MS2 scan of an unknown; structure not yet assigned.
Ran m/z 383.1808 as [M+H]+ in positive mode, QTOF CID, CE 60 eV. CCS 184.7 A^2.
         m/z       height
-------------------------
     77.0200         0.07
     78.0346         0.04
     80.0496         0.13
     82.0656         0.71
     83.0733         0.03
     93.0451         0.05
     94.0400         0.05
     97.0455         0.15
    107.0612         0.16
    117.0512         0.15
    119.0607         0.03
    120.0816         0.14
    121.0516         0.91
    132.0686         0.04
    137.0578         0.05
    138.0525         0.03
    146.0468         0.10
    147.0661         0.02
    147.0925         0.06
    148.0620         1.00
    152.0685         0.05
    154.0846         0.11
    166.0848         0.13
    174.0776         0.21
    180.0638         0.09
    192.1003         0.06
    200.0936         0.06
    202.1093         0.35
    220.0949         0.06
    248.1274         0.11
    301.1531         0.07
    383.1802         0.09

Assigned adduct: [M+H]+. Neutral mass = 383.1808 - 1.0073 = 382.1735 Da.
Accurate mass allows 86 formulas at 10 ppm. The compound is C17H21F3N6O (+1.6 ppm, 9 rings plus double bonds).
Observed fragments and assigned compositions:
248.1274 C12H17F3NO+, loss of C5H5N5
202.1093 C10H12N5+, loss of C7H10F3NO
174.0776 C8H8N5+, loss of C9H14F3NO
166.0848 C7H11F3N+, loss of C10H11N5O
154.0846 C6H11F3N+, loss of C11H11N5O
148.0620 C6H6N5+, loss of C11H16F3NO
117.0512 C6H7F2+, loss of C11H15FN6O
82.0656 C5H8N+, loss of C12H14F3N5O
80.0496 C5H6N+, loss of C12H16F3N5O
Candidate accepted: O=C(C1CCN(c2ccc3nncn3n2)CC1)N1CCCC(C(F)(F)F)C1, C17H21F3N6O.
